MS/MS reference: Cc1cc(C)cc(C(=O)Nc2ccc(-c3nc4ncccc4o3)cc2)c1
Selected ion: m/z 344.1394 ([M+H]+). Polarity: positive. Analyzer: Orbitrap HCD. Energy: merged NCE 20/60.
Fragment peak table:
79.0538 22 C6H7+
94.0283 43
105.0695 120 C8H9+
123.0801 95
133.0644 321 C9H9O+
133.0757 55
185.0708 37
211.0741 36
213.0658 442
344.1389 999 C21H18N3O2+
